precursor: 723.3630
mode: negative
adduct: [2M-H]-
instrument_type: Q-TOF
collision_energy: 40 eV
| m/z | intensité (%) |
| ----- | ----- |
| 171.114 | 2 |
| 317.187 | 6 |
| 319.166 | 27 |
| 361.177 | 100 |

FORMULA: C19H26N2O5
FRAGMENTS: 361.177 C19H25N2O5-; 319.166 C17H23N2O4-; 317.187 C18H25N2O3-
NAME: 2-(N-{1-[2-(2-methoxyphenyl)acetyl]azepan-4-yl}acetamido)acetic acid
SMILES: COc1ccccc1CC(=O)N1CCCC(N(CC(=O)O)C(C)=O)CC1
